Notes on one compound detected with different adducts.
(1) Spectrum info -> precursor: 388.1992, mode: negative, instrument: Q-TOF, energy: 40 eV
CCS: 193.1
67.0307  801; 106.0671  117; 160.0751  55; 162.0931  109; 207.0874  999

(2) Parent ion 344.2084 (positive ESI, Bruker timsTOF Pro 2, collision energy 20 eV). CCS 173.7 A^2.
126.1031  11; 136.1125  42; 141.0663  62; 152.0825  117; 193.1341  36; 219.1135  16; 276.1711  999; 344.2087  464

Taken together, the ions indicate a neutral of 343.2010 from 388.1992 as [M+HCOO]-, 343.2011 from 344.2084 as [M+H]+.
Q: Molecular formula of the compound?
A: C18H25N5O2
Q: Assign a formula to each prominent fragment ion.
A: from the [M+HCOO]- precursor, 207.0874 C9H11N4O2-; 162.0931 C10H12NO-; 160.0751 C10H10NO-; 106.0671 C7H8N-; 67.0307 C3H3N2-
Q: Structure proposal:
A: CCN(Cc1ccccc1)C(=O)CNC(=O)NC(C)Cn1ccnc1
